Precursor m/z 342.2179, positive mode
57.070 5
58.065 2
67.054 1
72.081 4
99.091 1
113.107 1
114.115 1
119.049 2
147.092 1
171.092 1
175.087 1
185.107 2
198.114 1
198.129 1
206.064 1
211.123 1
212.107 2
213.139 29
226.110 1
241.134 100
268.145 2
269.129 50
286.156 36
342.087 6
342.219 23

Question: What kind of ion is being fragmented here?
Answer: [M+H]+
Question: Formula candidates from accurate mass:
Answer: C11H29FN7O2P (+0.5 ppm), C20H27N3O2 (+0.9 ppm), C17H31ClF3N (+2.7 ppm), C15H28ClN7 (+3.4 ppm); 15 CHNOPSFCl formulas within 5 ppm
Question: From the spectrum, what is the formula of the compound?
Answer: C20H27N3O2
Question: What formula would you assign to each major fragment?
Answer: 286.156 C16H20N3O2+; 269.129 C16H17N2O2+; 241.134 C15H17N2O+
Question: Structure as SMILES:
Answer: Cc1cc2c(cc1C)N(CC(=O)NC(C)(C)C)C(=O)C1CCCC1=N2
Question: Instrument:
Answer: Orbitrap ID-X
Question: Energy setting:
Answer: NCE 20/30/60 merged
